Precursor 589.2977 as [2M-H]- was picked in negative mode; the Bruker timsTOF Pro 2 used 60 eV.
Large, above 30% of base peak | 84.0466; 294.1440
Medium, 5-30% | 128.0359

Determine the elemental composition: C14H21N3O4. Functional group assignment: carboxylic acid, amide, methoxy, pyrazole. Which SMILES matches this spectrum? COCCn1nc(C)c(CNC(=O)C2CC2C(=O)O)c1C.
